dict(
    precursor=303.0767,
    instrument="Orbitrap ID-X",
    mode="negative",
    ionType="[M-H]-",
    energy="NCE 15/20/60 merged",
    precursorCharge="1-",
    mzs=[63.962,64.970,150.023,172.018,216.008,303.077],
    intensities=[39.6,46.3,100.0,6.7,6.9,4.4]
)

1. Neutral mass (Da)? 304.0841
2. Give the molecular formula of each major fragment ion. 216.008 C6H6N3O4S-, 172.018 C5H6N3O2S-, 150.023 C4H8NO3S-, 64.970 HO2S-, 63.962 O2S-
3. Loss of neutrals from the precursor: C4H9NO (morpholine) to 216.008
4. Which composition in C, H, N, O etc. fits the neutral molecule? C10H16N4O5S
5. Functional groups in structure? carboxylic acid, sulfonamide, morpholine, pyrazole
6. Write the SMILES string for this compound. Cn1nccc1C(NS(=O)(=O)N1CCOCC1)C(=O)O
